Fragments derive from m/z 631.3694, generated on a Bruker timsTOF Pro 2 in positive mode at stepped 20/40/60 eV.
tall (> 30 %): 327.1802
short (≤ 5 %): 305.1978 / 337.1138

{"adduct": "[2M+Na]+", "formula": "C16H24N4O2"}
